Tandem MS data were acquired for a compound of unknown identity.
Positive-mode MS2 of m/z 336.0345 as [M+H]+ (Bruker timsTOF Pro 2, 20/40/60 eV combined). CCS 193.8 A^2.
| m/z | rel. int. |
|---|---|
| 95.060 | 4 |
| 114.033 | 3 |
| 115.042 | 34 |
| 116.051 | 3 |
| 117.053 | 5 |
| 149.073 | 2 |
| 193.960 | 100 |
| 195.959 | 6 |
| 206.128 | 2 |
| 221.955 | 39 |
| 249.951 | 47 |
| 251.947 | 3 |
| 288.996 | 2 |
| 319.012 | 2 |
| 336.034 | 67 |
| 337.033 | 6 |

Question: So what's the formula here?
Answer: C14H14BrN3O2
Question: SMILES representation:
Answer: NC1CCN(C(=O)c2cc(O)nc3ccc(Br)cc23)C1
